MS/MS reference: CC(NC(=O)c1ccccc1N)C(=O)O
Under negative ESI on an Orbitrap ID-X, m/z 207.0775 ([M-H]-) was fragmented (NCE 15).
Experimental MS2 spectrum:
{"MZ": [136.040, 145.040, 189.066, 207.077],
 "intensity": [5, 17, 100, 23]}
